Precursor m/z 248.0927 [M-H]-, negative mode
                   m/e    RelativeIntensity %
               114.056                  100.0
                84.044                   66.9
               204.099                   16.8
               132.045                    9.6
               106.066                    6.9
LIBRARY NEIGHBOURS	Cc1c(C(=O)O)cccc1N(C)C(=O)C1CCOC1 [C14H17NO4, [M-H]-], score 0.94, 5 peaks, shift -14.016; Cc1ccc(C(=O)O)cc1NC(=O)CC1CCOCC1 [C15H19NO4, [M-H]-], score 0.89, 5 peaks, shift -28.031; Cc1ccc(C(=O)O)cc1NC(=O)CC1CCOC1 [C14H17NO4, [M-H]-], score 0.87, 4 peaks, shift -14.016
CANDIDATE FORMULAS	C13H15NO4 (-0.5 ppm), C14H11N5 (-5.9 ppm), C11H14F3NO2 (+9.3 ppm); 10 CHNOPSFCl formulas within 10 ppm
FORMULA	C13H15NO4
FRAGMENTS	132.045 C8H6NO-; 114.056 C5H8NO2-; 106.066 C7H8N-; 84.044 C4H6NO-
GROUPS	carboxylic acid, amide, benzene ring
SMILES	Cc1ccc(NC(=O)C2CCOC2)cc1C(=O)O
INSTRUMENT	Bruker timsTOF Pro 2
COLLISION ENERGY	40 eV
CCS	178.6
